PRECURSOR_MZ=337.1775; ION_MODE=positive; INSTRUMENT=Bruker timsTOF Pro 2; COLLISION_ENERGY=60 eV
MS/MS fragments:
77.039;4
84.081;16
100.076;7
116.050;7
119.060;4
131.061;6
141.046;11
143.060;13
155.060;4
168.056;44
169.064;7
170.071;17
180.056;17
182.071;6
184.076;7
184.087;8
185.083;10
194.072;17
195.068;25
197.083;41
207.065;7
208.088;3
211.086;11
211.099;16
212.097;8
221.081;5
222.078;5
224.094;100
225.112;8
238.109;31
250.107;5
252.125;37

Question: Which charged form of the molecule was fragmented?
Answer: [M+H]+
Question: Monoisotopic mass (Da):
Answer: 336.1699
Question: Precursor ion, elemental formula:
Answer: C18H21N6O+
Question: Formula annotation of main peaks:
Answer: 252.125 C14H14N5+; 238.109 C13H12N5+; 224.094 C12H10N5+; 197.083 C11H9N4+; 195.068 C11H7N4+; 185.083 C10H9N4+; 180.056 C11H6N3+; 84.081 C5H10N+
Question: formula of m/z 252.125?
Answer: C14H14N5+
Question: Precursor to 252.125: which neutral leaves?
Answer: C4H7NO
Question: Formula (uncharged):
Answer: C18H20N6O
Question: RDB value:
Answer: 12
Question: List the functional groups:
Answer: amide; benzene ring; pyrazole; pyrimidine
Question: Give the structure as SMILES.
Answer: CC(=O)N1CCCN(c2ncnc3c2cnn3-c2ccccc2)CC1
